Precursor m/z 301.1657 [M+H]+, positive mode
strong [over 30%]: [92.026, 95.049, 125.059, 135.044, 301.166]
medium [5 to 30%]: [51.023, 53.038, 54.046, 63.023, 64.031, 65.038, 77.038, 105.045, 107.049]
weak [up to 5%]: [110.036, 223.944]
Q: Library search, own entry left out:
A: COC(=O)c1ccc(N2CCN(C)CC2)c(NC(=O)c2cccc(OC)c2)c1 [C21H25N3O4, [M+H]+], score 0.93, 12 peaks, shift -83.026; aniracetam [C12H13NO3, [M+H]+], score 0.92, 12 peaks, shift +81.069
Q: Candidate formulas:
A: C12H25FO7 (0.0 ppm), C16H20N4O2 (-0.7 ppm), C11H23F3N4S (-3.8 ppm); 15 CHNOPSFCl formulas within 5 ppm
Q: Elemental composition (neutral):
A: C16H20N4O2
Q: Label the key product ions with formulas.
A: 135.044 C8H7O2+, 107.049 C7H7O+, 95.049 C6H7O+, 92.026 C6H4O+, 77.038 C6H5+
Q: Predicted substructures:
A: amide, methoxy, benzene ring
Q: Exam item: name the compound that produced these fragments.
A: 7-(3-METHOXYBENZOYL)-3-(PROPAN-2-YL)-5H,6H,7H,8H-[1,2,4]TRIAZOLO[4,3-A]PYRAZINE
Q: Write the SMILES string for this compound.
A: COc1cccc(C(=O)N2CCn3c(nnc3C(C)C)C2)c1
Q: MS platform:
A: Orbitrap ID-X, MSn scans merged into one pseudo-MS2
Q: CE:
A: NCE 20/30/40/45/60 merged
